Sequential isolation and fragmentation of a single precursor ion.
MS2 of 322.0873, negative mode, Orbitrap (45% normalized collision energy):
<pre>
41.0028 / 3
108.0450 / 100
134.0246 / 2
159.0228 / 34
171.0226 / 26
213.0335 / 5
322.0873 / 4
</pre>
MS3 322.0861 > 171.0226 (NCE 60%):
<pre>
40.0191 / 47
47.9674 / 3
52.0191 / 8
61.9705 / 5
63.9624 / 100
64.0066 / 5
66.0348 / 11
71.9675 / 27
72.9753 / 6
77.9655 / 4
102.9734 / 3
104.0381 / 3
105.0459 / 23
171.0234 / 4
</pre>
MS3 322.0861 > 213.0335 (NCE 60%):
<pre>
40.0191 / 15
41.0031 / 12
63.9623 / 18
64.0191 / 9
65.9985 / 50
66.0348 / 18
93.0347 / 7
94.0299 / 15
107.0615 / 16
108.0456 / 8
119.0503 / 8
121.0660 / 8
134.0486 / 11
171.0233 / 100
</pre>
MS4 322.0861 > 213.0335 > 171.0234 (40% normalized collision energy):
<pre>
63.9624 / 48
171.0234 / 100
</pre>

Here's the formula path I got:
C14H16N3O4S- -(C8H9NO2)-> C6H7N2O2S-
C14H16N3O4S- -(C6H7NO)-> C8H9N2O3S- -(C2H2O)-> C6H7N2O2S-
By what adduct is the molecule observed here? [M-H]-. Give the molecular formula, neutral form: C14H17N3O4S. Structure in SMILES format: CC1=NS(=O)(=O)NC(C)=C1CCC(=O)Nc1ccc(O)cc1.
